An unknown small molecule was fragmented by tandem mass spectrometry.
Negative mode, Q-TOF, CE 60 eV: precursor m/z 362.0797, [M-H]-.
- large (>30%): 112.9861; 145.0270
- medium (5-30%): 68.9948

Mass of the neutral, [M-H]- basis: 362.0797 + 1.0073 = 363.0870 Da
Tolerance 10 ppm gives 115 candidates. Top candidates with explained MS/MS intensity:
C14H14ClF4N5 -1.1 ppm, 100%
C14H16F3N3O3S +1.5 ppm, 100%
C12H18F5N3S2 +2.1 ppm, 100%
C9H11F6N7O2 -2.4 ppm, 100%
C19H13F4NO2 -3.5 ppm, 100%
No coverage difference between C14H16F3N3O3S and C14H14ClF4N5 was observed; formula = C14H16F3N3O3S (+1.5 ppm, RDBE 7).
Fragment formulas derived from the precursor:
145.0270 C7H4F3-, loss of C7H11N3O3S
68.9948 CF3-, loss of C13H15N3O3S
What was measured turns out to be CCCn1c(CO)nnc1S(=O)(=O)Cc1ccccc1C(F)(F)F, i.e. C14H16F3N3O3S.
